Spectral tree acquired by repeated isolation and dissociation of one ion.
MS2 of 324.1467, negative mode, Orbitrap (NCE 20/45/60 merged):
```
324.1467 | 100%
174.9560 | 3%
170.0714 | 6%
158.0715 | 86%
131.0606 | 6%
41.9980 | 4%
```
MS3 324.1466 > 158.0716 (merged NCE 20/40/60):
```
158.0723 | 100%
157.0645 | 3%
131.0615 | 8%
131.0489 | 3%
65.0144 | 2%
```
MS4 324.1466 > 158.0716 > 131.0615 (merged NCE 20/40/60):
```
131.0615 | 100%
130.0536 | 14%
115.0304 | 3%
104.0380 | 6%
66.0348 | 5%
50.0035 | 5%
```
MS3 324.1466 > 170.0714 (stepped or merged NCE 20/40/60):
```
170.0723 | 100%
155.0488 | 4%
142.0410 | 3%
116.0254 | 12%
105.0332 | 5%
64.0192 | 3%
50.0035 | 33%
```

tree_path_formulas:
C17H18N5O2- -(C8H10N2O2)-> C9H8N3- -(CHN)-> C8H7N2-
C17H18N5O2- -(C7H10N2O2)-> C10H8N3-
Adduct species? [M-H]-
Neutral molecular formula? C17H19N5O2
Canonical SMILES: CC(C)(C)c1cc(NC(=O)c2ccc3nc(C4CC4)cn3n2)on1
Q: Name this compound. N-(3-tert-butyl-1,2-oxazol-5-yl)-2-cyclopropylimidazo[1,2-b]pyridazine-6-carboxamide
